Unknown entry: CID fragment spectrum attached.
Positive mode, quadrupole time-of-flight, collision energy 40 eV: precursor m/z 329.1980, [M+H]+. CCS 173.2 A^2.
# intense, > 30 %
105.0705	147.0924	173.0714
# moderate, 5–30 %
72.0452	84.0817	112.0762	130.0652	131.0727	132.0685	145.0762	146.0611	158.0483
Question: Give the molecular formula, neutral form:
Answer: C18H24N4O2
Question: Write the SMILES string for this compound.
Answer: Cc1ccccc1Cc1noc(C2CCN(C(=O)N(C)C)CC2)n1
